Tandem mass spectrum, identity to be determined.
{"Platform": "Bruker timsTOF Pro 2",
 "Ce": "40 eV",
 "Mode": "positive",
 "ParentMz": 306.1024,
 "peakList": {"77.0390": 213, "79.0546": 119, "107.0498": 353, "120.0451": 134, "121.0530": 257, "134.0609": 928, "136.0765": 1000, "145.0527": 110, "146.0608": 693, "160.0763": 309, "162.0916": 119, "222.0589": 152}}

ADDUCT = [M+H]+
FORMULA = C13H15N5O2S
SMILES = COc1ccccc1N1CCC(Sc2nnnn2C)C1=O
